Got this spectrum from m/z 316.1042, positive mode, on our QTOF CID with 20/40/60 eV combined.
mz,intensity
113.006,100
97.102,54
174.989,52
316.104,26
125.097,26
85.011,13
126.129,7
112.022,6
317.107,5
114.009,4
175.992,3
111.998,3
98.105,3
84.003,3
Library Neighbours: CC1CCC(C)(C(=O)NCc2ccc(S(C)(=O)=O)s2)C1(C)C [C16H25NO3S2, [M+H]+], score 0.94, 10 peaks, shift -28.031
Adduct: [M+H]+
Neutral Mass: 315.0963
Formula: C14H21NO3S2
Groups: amide; sulfone; thiophene
Smiles: CC1CCC(C(=O)NCc2ccc(S(C)(=O)=O)s2)CC1
